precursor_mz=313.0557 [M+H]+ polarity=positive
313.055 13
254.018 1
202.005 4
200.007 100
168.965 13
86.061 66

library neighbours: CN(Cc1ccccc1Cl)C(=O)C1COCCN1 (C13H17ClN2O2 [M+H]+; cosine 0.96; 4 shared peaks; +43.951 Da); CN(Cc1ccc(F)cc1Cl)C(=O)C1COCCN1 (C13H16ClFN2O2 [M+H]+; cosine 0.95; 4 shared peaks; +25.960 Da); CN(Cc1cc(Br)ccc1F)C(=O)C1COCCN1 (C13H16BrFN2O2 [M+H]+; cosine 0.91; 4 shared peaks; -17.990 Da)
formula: C13H17BrN2O2
precursor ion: C13H18BrN2O2+
fragments: 200.007 C8H11BrN+; 168.965 C7H6Br+; 86.061 C4H8NO+
smiles: C(c1ccccc1Br)N(C)C(=O)C1COCCN1
instrument: Bruker timsTOF Pro 2
collision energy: 20 eV
